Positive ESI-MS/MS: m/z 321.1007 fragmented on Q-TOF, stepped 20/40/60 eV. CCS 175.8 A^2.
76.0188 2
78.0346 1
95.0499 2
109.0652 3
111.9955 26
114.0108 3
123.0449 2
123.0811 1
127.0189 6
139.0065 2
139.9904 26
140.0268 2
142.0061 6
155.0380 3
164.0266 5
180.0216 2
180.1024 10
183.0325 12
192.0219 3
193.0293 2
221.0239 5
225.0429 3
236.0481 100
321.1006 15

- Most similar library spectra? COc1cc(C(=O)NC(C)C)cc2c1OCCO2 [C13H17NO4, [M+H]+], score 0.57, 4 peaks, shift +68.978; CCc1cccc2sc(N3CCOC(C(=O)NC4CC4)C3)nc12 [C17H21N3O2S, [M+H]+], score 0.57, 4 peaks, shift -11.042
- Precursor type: [M+H]+
- Neutral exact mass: 320.0928
- What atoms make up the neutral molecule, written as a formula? C16H17ClN2O3
- Assigned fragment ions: 183.0325 C8H8ClN2O+; 139.9904 C6H3ClNO+; 111.9955 C5H3ClN+
- Degrees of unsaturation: 9
- Proposed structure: CCc1ccc(C2COCCN2C(=O)c2cncc(Cl)c2)o1
